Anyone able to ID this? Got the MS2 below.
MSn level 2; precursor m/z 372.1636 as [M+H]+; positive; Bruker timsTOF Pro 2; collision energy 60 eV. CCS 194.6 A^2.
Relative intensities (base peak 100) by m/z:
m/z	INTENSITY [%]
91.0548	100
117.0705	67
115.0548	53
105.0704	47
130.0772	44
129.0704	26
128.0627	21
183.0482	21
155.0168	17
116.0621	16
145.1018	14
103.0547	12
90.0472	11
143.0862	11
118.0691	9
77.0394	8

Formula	C21H25NO3S
Smiles	c12ccccc1CN(C(=O)Cc1cccc(S(=O)(=O)CC)c1)C(CC)C2
